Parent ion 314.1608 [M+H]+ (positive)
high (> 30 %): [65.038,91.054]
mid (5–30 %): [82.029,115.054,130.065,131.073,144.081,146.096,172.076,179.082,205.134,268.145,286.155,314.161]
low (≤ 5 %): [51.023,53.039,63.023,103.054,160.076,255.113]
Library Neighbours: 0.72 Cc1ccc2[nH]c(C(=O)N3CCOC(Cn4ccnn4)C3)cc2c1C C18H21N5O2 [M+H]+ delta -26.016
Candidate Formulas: C13H23ClF3N3 (+0.8 ppm), C16H19N5O2 (-1.1 ppm), C13H25F2NO3S (+3.8 ppm), C13H20FN5O3 (-4.8 ppm); 13 CHNOPSFCl formulas within 5 ppm
Formula: C16H19N5O2
Groups: amide, lactam, benzene ring
Smiles: Cn1cc(C(=O)NCC2CC(=O)N(Cc3ccccc3)C2)nn1
Instrument: Orbitrap ID-X, MSn scans merged into one pseudo-MS2
Collision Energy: NCE 20/30/40/60 merged
